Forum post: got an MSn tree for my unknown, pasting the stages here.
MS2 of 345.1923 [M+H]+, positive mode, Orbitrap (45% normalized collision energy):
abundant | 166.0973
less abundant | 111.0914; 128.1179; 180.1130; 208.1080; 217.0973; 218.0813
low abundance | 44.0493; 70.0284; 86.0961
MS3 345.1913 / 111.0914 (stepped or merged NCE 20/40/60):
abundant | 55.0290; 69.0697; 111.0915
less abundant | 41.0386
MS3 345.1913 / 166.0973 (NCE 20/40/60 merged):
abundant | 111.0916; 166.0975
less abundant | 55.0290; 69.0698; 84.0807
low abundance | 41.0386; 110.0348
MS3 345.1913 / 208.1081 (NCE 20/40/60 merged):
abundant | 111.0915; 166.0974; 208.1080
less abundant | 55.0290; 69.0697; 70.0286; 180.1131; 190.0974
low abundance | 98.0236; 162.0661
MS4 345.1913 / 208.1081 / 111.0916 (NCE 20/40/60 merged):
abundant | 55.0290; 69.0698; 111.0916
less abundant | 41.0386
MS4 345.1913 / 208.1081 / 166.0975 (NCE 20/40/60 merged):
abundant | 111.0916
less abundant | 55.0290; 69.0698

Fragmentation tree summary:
C18H25N4O3+, minus C12H14N2O3 gives C6H11N2+
C18H25N4O3+, minus C10H13NO2 gives C8H12N3O+
C18H25N4O3+, minus C8H11NO gives C10H14N3O2+, minus C4H3NO2 gives C6H11N2+
C18H25N4O3+, minus C8H11NO gives C10H14N3O2+, minus C2H2O gives C8H12N3O+
- From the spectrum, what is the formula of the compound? C18H24N4O3
- SMILES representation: CCOc1ccc(NC(=O)C2CC(=O)NC(N3CCCCC3)=N2)cc1
- What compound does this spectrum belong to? N-(4-ethoxyphenyl)-6-oxo-2-(1-piperidinyl)-3,4,5,6-tetrahydro-4-pyrimidinecarboxamide
